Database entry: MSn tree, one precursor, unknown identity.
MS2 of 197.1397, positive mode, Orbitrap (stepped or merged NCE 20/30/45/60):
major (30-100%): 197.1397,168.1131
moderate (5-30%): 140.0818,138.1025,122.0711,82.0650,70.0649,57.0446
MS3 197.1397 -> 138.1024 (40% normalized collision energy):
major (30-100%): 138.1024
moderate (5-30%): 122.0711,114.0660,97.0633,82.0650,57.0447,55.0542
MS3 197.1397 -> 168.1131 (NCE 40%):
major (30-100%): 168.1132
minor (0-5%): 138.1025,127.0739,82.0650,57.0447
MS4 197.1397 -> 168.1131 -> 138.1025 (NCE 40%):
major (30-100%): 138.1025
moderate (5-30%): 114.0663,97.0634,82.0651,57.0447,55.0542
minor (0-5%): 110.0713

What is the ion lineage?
C9H17N4O+ -(C2H5NO)-> C7H12N3+
C9H17N4O+ -(CH3N)-> C8H14N3O+ -(CH2O)-> C7H12N3+
Adduct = [M+H]+
Formula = C9H16N4O
Smiles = Cn1c(CO)nnc1C1CCCNC1
